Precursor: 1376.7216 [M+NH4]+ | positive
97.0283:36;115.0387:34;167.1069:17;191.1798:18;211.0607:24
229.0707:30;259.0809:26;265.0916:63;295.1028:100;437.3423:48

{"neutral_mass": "1358.6871", "formula": "C67H106O28", "precursor_ion": "C67H110NO28+", "fragments": "295.1028 C11H19O9+, 265.0916 C10H17O8+, 259.0809 C11H15O7+, 229.0707 C10H13O6+, 167.1069 C10H15O2+, 115.0387 C5H7O3+, 97.0283 C5H5O2+", "rdbe": "15", "smiles": "C=CC(C)(O)CCC=C(C)C(=O)OC1CC2(C(=O)O)CCC3(C)C(=CCC4C5(C)CCC(OC6OC(COC7OCC(O)C(O)C7O)C(O)C(OC7OCC(O)C(O)C7O)C6OC6OC(CO)C(O)C(O)C6OC6OCC(O)C(O)C6O)C(C)(C)C5CCC43C)C2CC1(C)C", "instrument": "Orbitrap ID-X", "collision_energy": "NCE 20"}
